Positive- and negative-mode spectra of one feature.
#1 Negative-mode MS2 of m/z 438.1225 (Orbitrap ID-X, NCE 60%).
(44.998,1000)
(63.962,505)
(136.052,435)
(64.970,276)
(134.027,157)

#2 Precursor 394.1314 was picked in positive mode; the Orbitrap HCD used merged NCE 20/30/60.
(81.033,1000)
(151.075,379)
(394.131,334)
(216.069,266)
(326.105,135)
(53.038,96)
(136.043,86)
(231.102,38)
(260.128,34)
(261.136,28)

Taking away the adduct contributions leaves 393.1243 from 438.1225 as [M+HCOO]-, 393.1241 from 394.1314 as [M+H]+.
{"formula": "C19H23NO6S", "fragments": "from the [M+H]+ precursor, 326.105 C15H20NO5S+; 216.069 C9H14NO3S+; 151.075 C9H11O2+; 81.033 C5H5O+; 53.038 C4H5+", "smiles": "COc1ccc(CC(=O)N2CCC(S(=O)(=O)Cc3ccco3)C2)cc1OC"}
